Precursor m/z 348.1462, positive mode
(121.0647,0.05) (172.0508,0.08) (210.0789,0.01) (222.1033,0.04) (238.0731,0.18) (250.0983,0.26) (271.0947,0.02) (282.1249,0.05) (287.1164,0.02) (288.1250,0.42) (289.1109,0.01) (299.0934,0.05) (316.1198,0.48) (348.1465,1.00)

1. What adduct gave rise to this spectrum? [M+H]+
2. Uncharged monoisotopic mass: 347.1382
3. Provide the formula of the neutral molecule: C19H17N5O2
4. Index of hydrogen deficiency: 14
5. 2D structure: C(OC)(C(=O)Nc1ccc(-n2cc(C#N)c(N)n2)cc1)c1ccccc1
6. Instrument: Bruker timsTOF Pro 2
7. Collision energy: 20 eV
8. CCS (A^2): 201.3
